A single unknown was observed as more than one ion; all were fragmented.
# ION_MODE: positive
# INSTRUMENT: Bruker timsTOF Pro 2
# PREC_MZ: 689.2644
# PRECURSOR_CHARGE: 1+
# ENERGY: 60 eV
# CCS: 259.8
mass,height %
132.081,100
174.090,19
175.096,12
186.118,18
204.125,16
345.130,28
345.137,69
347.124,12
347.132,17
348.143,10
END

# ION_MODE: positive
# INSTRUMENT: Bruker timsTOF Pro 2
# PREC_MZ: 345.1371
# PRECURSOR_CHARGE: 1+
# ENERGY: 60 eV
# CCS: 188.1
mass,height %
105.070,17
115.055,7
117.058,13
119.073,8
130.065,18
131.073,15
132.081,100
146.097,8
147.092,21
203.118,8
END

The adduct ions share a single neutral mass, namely 344.1286 from 689.2644 as [2M+H]+; 344.1298 from 345.1371 as [M+H]+.
- what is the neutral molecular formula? C19H21ClN2O2
- Fragment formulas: from the [M+H]+ precursor, 147.092 C9H11N2+, 132.081 C9H10N+, 131.073 C9H9N+, 130.065 C9H8N+, 105.070 C8H9+
- Annotation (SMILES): Clc1ccc(OC(C)C(=O)Nc2cccc3c2CNCC3)cc1C
